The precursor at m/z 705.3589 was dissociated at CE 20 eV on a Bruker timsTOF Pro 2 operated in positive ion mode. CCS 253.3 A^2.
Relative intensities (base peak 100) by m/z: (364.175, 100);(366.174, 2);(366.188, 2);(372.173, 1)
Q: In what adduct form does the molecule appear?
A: [2M+Na]+
Q: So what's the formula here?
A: C18H23N5O2
Q: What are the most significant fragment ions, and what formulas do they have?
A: 364.175 C18H23N5NaO2+
